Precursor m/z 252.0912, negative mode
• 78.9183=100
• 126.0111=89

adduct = [M-H]-
formula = C12H16ClN3O
precursor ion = C12H15ClN3O-
fragments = 126.0111 C6H5ClN-
smiles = c1cc(Cl)cc(NC(=O)NC2CCNCC2)c1
instrument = Orbitrap ID-X
collision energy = NCE 60%
